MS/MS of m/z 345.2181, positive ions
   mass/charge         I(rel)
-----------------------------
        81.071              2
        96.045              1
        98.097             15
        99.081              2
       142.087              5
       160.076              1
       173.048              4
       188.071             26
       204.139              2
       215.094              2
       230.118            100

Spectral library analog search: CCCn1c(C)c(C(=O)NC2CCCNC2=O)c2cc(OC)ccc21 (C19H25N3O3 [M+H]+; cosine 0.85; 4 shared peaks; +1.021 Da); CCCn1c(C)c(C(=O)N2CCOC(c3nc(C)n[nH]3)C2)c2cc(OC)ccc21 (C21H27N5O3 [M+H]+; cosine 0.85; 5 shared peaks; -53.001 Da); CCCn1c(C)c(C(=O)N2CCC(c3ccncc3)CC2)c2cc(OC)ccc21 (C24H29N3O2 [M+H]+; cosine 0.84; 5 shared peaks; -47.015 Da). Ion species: [M+H]+. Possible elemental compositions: C20H28N2O3 (+2.4 ppm), C10H26F2N8O3 (+3.6 ppm), C20H28F4 (-5.5 ppm); 26 CHNOPSFCl formulas within 10 ppm. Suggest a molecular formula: C20H28N2O3. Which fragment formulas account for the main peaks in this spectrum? 230.118 C14H16NO2+, 188.071 C11H10NO2+, 142.087 C7H12NO2+, 98.097 C6H12N+. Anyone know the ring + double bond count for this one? 8. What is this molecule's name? 1-(5-methoxy-2-methyl-1-propyl-1H-indole-3-carbonyl)-4-methylpiperidin-3-ol. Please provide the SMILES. CCCn1c(C)c(C(=O)N2CCC(C)C(O)C2)c2cc(OC)ccc21. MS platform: Bruker timsTOF Pro 2. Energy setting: 40 eV. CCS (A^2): 184.1.
